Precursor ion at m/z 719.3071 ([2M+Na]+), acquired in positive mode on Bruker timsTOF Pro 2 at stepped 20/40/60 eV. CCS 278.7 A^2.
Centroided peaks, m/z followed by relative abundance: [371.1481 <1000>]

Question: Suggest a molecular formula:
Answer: C20H20N4O2
